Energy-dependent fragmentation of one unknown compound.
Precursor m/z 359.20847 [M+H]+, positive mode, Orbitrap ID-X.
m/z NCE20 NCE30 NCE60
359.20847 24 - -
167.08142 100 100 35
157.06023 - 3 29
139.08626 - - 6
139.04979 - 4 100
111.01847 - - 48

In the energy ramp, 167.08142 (C8H11N2O2+) starts as the base peak and 139.04979 (C6H7N2O2+) ends as it.
1. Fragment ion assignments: 167.08142 C8H11N2O2+, 139.04979 C6H7N2O2+
2. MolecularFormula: C19H26N4O3
3. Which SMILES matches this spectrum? CCOc1nn(CC)cc1C(=O)N1CCN(c2ccccc2OC)CC1
